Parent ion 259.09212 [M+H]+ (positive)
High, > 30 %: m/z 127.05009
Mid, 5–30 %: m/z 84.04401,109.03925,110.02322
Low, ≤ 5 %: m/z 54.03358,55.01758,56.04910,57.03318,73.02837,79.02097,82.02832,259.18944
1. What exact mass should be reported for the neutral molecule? 258.0852
2. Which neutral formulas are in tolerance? C10H14N2O6 (-1.3 ppm), C16H12F2O (-3.0 ppm), C8H14ClF3N4 (-4.1 ppm); 14 CHNOPSFCl formulas within 5 ppm
3. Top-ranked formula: C10H14N2O6
4. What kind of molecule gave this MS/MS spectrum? Nucleosides, nucleotides, and analogues / Pyrimidine nucleosides
5. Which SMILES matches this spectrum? Cc1cn(C2OC(CO)C(O)C2O)c(=O)[nH]c1=O
6. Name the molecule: 5-Methyluridine
7. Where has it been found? Ctenodiscus crispatus
8. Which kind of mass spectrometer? Orbitrap ID-X
9. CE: merged NCE 15/20/60
